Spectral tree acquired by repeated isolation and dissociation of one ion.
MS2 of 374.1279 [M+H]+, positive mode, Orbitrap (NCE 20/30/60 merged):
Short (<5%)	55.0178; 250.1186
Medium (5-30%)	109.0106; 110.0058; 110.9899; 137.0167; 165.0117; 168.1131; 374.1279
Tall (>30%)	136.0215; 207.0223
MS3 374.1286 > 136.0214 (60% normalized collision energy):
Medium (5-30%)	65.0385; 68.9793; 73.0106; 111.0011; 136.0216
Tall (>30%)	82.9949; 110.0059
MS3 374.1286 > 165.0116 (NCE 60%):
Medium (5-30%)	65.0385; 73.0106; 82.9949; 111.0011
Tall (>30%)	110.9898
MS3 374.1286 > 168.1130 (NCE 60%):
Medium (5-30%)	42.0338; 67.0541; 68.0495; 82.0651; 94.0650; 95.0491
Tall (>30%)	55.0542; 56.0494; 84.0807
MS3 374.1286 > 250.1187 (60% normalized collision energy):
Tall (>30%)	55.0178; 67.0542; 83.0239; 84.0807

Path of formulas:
C17H20N5O3S+ -(C10H15N3O2)-> C7H5N2OS+
C17H20N5O3S+ -(C9H6N2O2S)-> C8H14N3O+
1. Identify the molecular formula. C17H19N5O3S
2. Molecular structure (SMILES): n1oc(C2CCN(C(=O)CCc3nnc(-c4ccsc4)o3)CC2)nc1C
